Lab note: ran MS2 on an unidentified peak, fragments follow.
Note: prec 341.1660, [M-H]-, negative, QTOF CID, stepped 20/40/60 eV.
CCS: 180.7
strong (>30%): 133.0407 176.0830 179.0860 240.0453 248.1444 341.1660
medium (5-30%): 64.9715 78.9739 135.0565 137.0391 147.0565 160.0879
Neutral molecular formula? C15H26N4O3S. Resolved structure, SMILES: CCCN(CCC)S(=O)(=O)N1CCN(C(=O)c2ccc[nH]2)CC1.
